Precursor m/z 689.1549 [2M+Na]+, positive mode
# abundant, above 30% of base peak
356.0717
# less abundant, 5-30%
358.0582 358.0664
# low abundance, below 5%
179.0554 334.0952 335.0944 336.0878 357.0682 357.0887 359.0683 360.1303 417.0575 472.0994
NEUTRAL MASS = 333.0817
FORMULA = C12H19N3O4S2
PRECURSOR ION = C24H38N6NaO8S4+
RDBE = 5
INSTRUMENT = Bruker timsTOF Pro 2
COLLISION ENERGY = 40 eV
CCS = 244.8
